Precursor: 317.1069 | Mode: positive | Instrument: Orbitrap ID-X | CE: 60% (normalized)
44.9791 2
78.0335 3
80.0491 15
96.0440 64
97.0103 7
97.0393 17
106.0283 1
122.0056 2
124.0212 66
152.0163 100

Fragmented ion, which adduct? [M+H]+
Anyone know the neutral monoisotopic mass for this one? 316.0994
Formulas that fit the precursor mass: C15H16N4O2S (+0.7 ppm), C11H21FO7S (+1.3 ppm), C13H21N2O3PS (-4.5 ppm), C9H19Cl2FN6O (+4.7 ppm); 29 CHNOPSFCl formulas within 5 ppm
Deduce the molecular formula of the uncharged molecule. C15H16N4O2S
Which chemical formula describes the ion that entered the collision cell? C15H17N4O2S+
Please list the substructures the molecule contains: amide; thioether; pyridine; pyrrolidine; pyrimidine
Molecular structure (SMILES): CSc1ncccc1C(=O)N1CCC(Oc2ncccn2)C1
